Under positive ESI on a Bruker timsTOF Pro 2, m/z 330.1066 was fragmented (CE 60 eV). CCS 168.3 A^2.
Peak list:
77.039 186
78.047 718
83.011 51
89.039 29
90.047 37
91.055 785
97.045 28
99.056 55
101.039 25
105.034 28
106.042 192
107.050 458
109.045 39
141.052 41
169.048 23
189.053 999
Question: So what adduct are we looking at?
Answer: [M+H]+
Question: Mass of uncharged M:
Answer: 329.0987
Question: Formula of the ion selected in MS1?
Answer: C14H15F3N3O3+
Question: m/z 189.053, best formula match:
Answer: C9H8F3O+
Question: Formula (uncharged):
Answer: C14H14F3N3O3
Question: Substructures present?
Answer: urea; benzene ring; trifluoromethyl
Question: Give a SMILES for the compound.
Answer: Cc1cc(NC(=O)NCc2cccc(OCC(F)(F)F)c2)no1
